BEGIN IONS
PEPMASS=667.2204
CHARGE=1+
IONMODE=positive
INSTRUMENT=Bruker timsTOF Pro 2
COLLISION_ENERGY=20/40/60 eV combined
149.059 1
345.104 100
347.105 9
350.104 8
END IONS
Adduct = [2M+Na]+
Formula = C16H19FN2O2S
Precursor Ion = C32H38F2N4NaO4S2+
Fragments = 345.104 C16H19FN2NaO2S+
Smiles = CC(=O)N1CSCC1C(=O)N1CCc2cc(F)ccc2C1C
Name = 1-[4-(6-fluoro-1-methyl-1,2,3,4-tetrahydroisoquinoline-2-carbonyl)-1,3-thiazolidin-3-yl]ethan-1-one
